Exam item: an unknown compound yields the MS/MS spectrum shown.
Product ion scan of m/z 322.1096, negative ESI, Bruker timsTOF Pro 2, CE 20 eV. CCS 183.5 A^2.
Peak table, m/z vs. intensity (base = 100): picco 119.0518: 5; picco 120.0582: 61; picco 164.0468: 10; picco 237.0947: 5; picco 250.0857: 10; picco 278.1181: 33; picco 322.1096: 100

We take [M-H]-, so the intact neutral weighs 322.1096 + 1.0073 = 323.1169 Da.
How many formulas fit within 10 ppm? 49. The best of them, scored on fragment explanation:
C19H17NO4 +3.5 ppm, 100%
C13H19F2NO6 -3.6 ppm, 100%
C14H18ClN5O2 +6.1 ppm, 100%
C13H18N5O3P +6.7 ppm, 100%
Tie-break: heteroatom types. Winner C19H17NO4 (+3.5 ppm, RDBE 12); runner-up C13H19F2NO6 needs more element kinds.
Identify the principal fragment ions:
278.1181 C18H16NO2-, loss of carbon dioxide (CO2)
250.0857 C16H12NO2-, loss of C3H4O2
164.0468 C9H8O3-, loss of C10H8NO
120.0582 C8H8O-, loss of C11H8NO3
119.0518 C8H7O-, loss of C11H9NO3
Likely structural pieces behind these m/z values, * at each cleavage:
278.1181 *CCc1ccc(OCc2coc(-c3ccccc3)n2)cc1
250.0857 *c1ccc(OCc2coc(-c3ccccc3)n2)cc1
164.0468 *Oc1ccc(CCC(=O)O)cc1
All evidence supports C19H17NO4 with the connectivity O=C(O)CCc1ccc(OCc2coc(-c3ccccc3)n2)cc1.
